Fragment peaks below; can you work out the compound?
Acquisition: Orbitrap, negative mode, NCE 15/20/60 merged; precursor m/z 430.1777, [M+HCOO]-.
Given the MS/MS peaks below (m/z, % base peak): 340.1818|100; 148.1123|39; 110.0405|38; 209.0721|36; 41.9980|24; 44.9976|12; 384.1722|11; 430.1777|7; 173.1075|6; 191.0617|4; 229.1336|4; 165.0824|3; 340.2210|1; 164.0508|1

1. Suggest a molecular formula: C21H24FN3O3
2. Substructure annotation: urea; carbamate; benzene ring; aryl fluoride
3. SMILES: CC(C)(C)c1ccc(NC(=O)NCC2CN(c3ccc(F)cc3)C(=O)O2)cc1
